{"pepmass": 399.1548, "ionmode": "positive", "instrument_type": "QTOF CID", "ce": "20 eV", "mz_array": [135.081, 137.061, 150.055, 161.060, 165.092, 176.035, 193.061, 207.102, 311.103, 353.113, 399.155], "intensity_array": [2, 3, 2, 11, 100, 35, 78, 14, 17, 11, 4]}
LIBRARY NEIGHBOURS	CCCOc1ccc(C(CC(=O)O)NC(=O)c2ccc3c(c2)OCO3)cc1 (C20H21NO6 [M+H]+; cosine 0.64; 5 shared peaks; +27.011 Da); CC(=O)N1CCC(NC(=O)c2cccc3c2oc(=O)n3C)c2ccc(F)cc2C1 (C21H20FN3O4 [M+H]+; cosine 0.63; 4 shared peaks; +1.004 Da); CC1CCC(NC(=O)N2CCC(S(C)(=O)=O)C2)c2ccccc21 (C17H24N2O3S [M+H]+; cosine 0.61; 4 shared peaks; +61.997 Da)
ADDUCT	[M+H]+
FORMULA	C21H22N2O6
PRECURSOR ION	C21H23N2O6+
FRAGMENTS	193.061 C9H9N2O3+, 176.035 C9H6NO3+, 165.092 C10H13O2+
SMILES	CCOC(=O)CC(NC(=O)c1ccc2c(c1)OCC(=O)N2)c1cccc(OC)c1
